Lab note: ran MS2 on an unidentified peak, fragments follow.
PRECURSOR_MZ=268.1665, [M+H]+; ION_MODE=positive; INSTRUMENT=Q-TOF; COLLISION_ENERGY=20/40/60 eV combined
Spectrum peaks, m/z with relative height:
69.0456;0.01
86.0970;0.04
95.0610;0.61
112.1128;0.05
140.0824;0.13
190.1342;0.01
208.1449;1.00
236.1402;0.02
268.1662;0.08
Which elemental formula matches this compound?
C13H21N3O3
Translate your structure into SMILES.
COC(=O)C(NC(=O)C(C)n1cccn1)C(C)(C)C
